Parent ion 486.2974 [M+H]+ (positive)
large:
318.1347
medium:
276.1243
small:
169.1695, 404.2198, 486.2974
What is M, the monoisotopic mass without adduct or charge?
485.2903
Proposed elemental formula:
C28H35N7O
Annotated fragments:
318.1347 C18H16N5O+; 276.1243 C16H14N5+
Give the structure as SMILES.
C(Cc1nnc2c3cc(-c4ccc(C)c(C)c4)nn3ccn12)C(=O)N1CCN(C2CCCCC2)CC1
Which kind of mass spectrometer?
Orbitrap ID-X
CE:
45% (normalized)
